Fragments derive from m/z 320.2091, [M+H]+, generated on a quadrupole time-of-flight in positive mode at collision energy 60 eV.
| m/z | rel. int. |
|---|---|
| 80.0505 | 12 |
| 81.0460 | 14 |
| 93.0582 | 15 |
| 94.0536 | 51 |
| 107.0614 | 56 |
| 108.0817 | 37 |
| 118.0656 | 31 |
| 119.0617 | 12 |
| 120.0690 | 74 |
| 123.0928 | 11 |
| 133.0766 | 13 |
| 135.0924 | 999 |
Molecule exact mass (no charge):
319.2008
Key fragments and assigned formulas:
135.0924 C8H11N2+, 120.0690 C7H8N2+, 118.0656 C8H8N+, 108.0817 C7H10N+, 107.0614 C6H7N2+, 94.0536 C5H6N2+
Propose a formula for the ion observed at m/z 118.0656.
C8H8N+
Formula:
C16H25N5O2
Ring/double-bond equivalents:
7
What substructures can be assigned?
amide, urea, imidazole
Identify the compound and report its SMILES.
CC(=O)N1CCCN(C(=O)NCc2cn3c(n2)CCCC3)CC1
